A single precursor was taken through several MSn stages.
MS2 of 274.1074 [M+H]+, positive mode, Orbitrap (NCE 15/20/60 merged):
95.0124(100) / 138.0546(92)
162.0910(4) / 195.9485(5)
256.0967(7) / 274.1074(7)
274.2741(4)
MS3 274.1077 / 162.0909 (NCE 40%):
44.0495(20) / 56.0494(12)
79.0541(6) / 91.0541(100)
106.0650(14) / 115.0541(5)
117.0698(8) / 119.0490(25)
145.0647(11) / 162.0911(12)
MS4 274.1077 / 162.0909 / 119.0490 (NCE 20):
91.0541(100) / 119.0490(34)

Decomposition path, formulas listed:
C15H16NO4+, minus C5H4O3 gives C10H12NO+, minus C2H5N gives C8H7O+
Molecular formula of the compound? C15H15NO4
Write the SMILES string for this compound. O=C(c1ccoc1)N1CCOc2ccccc2C1CO
